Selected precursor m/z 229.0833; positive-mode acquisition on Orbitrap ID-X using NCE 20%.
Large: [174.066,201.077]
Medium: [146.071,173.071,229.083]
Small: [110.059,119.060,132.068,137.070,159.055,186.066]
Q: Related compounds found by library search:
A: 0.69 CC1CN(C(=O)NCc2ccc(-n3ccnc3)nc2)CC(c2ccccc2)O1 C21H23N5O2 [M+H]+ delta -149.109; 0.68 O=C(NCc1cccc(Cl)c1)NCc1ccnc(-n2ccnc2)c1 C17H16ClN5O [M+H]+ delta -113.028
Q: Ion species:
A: [M+H]+
Q: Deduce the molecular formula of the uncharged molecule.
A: C10H8N6O
Q: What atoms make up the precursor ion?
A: C10H9N6O+
Q: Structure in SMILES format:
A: Cc1cccn2c(=O)c(-c3nn[nH]n3)cnc12
Q: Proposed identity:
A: Pemirolast
